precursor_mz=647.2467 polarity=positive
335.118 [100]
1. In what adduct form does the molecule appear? [2M+Na]+
2. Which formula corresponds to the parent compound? C15H18F2N2O3
3. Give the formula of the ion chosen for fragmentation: C30H36F4N4NaO6+
4. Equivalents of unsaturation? 7
5. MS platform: Bruker timsTOF Pro 2
6. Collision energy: 20 eV
7. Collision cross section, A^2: 246.0
